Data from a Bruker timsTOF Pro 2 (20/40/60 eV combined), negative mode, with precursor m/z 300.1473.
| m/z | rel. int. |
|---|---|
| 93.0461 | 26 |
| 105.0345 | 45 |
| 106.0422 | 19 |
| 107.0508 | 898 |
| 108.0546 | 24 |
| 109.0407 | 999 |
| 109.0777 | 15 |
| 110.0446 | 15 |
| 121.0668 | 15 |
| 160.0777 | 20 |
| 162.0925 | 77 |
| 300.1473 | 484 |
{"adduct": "[M-H]-", "formula": "C15H19N5O2", "rdbe": "9", "groups": "amide; tertiary amine; benzene ring", "smiles": "C(N)(=O)Cn1cc(CN2CCOc3ccc(C)cc3C2)nn1"}
